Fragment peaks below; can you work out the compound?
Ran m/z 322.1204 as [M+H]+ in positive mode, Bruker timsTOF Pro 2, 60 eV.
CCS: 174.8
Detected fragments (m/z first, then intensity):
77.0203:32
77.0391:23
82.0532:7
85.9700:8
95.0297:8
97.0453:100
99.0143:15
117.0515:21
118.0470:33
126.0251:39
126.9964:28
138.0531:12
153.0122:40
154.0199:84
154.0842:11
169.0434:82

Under [M+H]+, neutral M equals 322.1204 - 1.0073 = 321.1131 Da.
formula_candidates=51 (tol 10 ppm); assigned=C13H18F3N3OS; error=+2.7 ppm; rdbe=5
Annotated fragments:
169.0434 C7H9N2OS+, loss of C6H10F3N
154.0842 C6H11F3N+, loss of C7H8N2OS
153.0122 C6H5N2OS+, loss of C7H14F3N
138.0531 C5H7F3N+, loss of C8H12N2OS
126.9964 C4H3N2OS+, loss of C9H16F3N
118.0470 C5H6F2N+, loss of C8H13FN2OS
117.0515 C6H7F2+, loss of C7H12FN3OS
97.0453 C6H6F+, loss of C7H13F2N3OS
77.0203 C3H3F2+, loss of C10H16FN3OS
Fragment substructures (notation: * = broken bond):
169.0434 *C(=O)Nc1ncc(C(C)C)s1
154.0842 *N1CCC(C(F)(F)F)CC1
126.9964 *C(=O)Nc1ncc(*)s1
Match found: C13H18F3N3OS / CC(C)c1cnc(NC(=O)N2CCC(C(F)(F)F)CC2)s1
